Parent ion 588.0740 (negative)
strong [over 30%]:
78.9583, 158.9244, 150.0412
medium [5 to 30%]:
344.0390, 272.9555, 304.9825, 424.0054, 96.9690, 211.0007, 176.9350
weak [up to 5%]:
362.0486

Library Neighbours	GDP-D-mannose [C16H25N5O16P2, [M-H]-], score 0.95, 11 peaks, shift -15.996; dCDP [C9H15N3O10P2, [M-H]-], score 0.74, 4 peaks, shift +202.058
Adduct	[M-H]-
Formula	C16H25N5O15P2
Fragments	211.0007 C5H8O7P-; 96.9690 H2O4P-
Rdbe	8
Np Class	Carbohydrates; Nucleosides; Purine nucleos(t)ides
Name	GDP-L-fucose
Smiles	CC1OC(OP(=O)(O)OP(=O)(O)OCC2OC(n3cnc4c(=O)nc(N)[nH]c43)C(O)C2O)C(O)C(O)C1O
Main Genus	Homo
Instrument	Orbitrap ID-X
Collision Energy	NCE 45
